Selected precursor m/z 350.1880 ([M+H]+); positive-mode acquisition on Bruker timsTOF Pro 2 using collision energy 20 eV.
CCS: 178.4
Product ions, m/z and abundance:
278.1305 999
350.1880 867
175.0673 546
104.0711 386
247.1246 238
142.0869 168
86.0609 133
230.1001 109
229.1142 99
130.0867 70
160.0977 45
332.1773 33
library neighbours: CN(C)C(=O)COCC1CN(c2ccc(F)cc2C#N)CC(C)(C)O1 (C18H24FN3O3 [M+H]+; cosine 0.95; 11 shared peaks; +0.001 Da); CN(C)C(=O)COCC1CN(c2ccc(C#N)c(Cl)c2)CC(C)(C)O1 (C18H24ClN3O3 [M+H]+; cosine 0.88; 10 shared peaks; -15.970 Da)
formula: C18H24FN3O3
smiles: CN(C)C(=O)COCC1CN(c2cccc(F)c2C#N)CC(C)(C)O1
